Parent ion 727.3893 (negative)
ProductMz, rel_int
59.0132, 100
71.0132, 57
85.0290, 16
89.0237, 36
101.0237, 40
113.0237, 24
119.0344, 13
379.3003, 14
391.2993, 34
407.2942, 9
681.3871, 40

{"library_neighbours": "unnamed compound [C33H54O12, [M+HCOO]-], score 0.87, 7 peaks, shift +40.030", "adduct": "[M+HCOO]-", "formula": "C36H58O12", "precursor_ion": "C37H59O14-", "fragments": "113.0237 C5H5O3-, 101.0237 C4H5O3-, 89.0237 C3H5O3-, 71.0132 C3H3O2-, 59.0132 C2H3O2-", "class": "Lipids and lipid-like molecules > Steroids and steroid derivatives", "smiles": "CC1(C)CCC2(C(=O)O)C(O)CC3(C)C(=CCC4C5(C)CC(O)C(OC6OC(CO)C(O)C(O)C6O)C(CO)(CO)C5CCC43C)C2C1", "instrument": "Orbitrap ID-X", "collision_energy": "stepped or merged NCE 15/20/60"}
